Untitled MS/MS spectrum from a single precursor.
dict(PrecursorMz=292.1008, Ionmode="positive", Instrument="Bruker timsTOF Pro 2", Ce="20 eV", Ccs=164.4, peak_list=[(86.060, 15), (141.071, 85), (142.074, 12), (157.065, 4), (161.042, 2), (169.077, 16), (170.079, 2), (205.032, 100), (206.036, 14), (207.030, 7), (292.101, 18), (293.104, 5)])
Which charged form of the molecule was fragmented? [M+H]+
What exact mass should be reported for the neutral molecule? 291.0929
What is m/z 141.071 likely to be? C11H9+
Which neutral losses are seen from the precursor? C4H9NO (morpholine) to 205.032
Deduce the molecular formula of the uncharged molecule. C15H17NO3S
Index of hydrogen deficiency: 8
Anyone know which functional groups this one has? sulfonamide, benzene ring, morpholine
Report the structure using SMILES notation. Cc1ccc2cc(S(=O)(=O)N3CCOCC3)ccc2c1
